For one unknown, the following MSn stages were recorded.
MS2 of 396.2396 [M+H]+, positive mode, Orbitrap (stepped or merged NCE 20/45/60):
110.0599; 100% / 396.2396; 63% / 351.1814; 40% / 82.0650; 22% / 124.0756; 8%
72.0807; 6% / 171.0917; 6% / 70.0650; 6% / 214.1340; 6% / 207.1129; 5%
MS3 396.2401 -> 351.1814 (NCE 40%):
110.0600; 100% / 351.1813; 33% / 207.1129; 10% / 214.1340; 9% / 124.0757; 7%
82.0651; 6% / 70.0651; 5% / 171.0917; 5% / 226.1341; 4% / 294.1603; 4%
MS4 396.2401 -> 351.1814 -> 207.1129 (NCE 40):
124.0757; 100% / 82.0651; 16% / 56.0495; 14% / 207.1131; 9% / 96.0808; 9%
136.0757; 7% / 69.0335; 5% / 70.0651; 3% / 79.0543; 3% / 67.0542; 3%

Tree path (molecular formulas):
C22H30N5O2+ -(C2H7N)-> C20H23N4O2+ -(C9H8N2)-> C11H15N2O2+
Q: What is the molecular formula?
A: C22H29N5O2
Q: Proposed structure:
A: CN(C)CCN1CC(C(=O)N2CCN(c3ccnc4ccccc34)CC2)CC1=O
